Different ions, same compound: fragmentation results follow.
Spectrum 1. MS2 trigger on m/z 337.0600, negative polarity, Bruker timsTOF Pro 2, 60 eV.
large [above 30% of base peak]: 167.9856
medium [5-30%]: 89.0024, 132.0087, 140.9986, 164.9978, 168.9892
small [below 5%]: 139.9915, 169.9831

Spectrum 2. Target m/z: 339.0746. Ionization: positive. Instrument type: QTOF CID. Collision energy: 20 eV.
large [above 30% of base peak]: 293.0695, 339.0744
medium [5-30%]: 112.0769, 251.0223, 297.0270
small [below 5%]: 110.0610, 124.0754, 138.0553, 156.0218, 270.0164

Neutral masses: 338.0673 from 337.0600 as [M-H]-; 338.0673 from 339.0746 as [M+H]+.
formula	C15H15ClN2O5
fragments	from the [M+H]+ precursor, 297.0270 C12H10ClN2O5+, 293.0695 C14H14ClN2O3+, 251.0223 C11H8ClN2O3+, 156.0218 C7H7ClNO+, 112.0769 C6H10NO+
name	2-{2-chloro-4-[3-(propan-2-yl)-1,2-oxazole-5-amido]phenoxy}acetic acid
smiles	CC(C)c1cc(C(=O)Nc2ccc(OCC(=O)O)c(Cl)c2)on1
